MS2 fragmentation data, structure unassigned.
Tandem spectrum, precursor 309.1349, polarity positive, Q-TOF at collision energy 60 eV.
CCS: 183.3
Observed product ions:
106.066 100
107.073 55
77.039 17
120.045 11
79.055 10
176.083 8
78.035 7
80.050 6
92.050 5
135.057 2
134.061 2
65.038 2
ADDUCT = [M+H]+
NEUTRAL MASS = 308.1273
PRECURSOR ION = C17H17N4O2+
FRAGMENTS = 120.045 C7H6NO+; 107.073 C7H9N+; 106.066 C7H8N+; 79.055 C6H7+; 77.039 C6H5+
DIAGNOSTIC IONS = 77.039 = phenyl
FORMULA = C17H16N4O2
RDBE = 12
GROUPS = ester; benzene ring; pyridine
SMILES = Cc1ccc(C(=O)Oc2ccc(-c3ncn(C)n3)cc2)c(C)n1
NAME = 4-(1-methyl-1H-1,2,4-triazol-3-yl)phenyl 2,6-dimethylpyridine-3-carboxylate
